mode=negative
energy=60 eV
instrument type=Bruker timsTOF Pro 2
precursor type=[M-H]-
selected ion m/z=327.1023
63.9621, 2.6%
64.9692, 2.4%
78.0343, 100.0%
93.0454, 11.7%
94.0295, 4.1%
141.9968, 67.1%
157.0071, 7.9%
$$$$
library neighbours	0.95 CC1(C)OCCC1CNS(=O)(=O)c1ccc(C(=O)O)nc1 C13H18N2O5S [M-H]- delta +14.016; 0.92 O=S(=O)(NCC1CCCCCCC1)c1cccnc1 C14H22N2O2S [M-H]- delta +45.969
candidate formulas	C14H20N2O5S (+0.9 ppm), C14H18ClFN4O2 (-2.0 ppm), C10H14ClFN10 (+6.2 ppm), C11H24N2O5S2 (-9.4 ppm); 68 CHNOPSFCl formulas within 10 ppm
formula	C14H20N2O5S
precursor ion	C14H19N2O5S-
fragments	157.0071 C5H5N2O2S-, 141.9968 C5H4NO2S-, 94.0295 C5H4NO-, 78.0343 C5H4N-
smiles	O=C(O)c1ccc(S(=O)(=O)NC(CC)C2CCCCO2)cn1
name	5-{[1-(oxan-2-yl)propyl]sulfamoyl}pyridine-2-carboxylic acid
